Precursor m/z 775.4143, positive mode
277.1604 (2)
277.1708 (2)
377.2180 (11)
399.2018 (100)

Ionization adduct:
[2M+Na]+
Suggest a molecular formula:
C19H28N4O4
Ring/double-bond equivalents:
8
Instrument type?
Bruker timsTOF Pro 2
Which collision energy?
20 eV
CCS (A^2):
276.6
